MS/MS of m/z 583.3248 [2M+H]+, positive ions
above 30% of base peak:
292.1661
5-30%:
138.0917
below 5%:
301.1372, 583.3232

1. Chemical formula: C15H21N3O3
2. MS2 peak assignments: 292.1661 C15H22N3O3+; 138.0917 C8H12NO+
3. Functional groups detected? amide; lactam
4. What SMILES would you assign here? CC(C)c1cc(C(=O)NC23CCCCC2NC(=O)C3)on1
5. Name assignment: rac-N-[(3aR,7aS)-2-oxo-octahydro-1H-indol-3a-yl]-3-(propan-2-yl)-1,2-oxazole-5-carboxamide
6. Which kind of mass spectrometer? Bruker timsTOF Pro 2
7. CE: 20 eV
8. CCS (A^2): 236.6
